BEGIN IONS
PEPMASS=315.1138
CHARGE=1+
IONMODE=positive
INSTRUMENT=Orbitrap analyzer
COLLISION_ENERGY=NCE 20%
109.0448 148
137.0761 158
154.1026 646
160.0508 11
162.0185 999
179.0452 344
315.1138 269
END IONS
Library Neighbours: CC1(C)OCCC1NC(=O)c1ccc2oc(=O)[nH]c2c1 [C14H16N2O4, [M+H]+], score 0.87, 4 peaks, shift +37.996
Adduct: [M+H]+
Formula: C17H15FN2O3
Precursor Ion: C17H16FN2O3+
Groups: amide; benzene ring; aryl fluoride
Smiles: CC(CNC(=O)c1cccc2[nH]c(=O)oc12)c1cccc(F)c1
